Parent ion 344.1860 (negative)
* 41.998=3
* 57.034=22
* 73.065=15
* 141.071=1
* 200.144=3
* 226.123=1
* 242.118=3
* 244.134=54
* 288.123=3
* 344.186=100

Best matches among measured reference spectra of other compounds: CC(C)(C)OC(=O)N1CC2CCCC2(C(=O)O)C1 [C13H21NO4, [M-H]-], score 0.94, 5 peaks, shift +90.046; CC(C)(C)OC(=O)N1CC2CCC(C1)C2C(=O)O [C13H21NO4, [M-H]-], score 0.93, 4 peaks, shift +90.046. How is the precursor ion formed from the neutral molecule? [M-H]-. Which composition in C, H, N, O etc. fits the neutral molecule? C20H27NO4. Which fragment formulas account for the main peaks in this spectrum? 244.134 C15H18NO2-; 242.118 C15H16NO2-; 73.065 C4H9O-; 57.034 C3H5O-. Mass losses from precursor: C5H8O2 (a Boc group, as isobutene + CO2) to 244.134. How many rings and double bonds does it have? 8. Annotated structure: CC(C)(C)OC(=O)N1CCC2(CC1)CC(CC(=O)O)c1ccccc12. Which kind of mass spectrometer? Orbitrap ID-X. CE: merged NCE 20/45/60.
